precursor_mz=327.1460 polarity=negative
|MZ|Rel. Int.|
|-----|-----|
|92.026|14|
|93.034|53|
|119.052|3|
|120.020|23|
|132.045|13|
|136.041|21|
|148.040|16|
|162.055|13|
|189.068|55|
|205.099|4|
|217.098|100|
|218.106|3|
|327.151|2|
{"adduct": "[M-H]-", "formula": "C17H20N4O3", "fragments": "217.098 C12H13N2O2-, 189.068 C10H9N2O2-, 136.041 C7H6NO2-, 120.020 C5H2N3O-, 93.034 C6H5O-", "smiles": "O=C(c1ccc(O)cc1)N1CCN(Cc2nc(C3CC3)no2)CC1", "name": "4-{4-[(3-cyclopropyl-1,2,4-oxadiazol-5-yl)methyl]piperazine-1-carbonyl}phenol", "instrument": "Bruker timsTOF Pro 2", "collision_energy": "40 eV", "ccs": "206.3"}
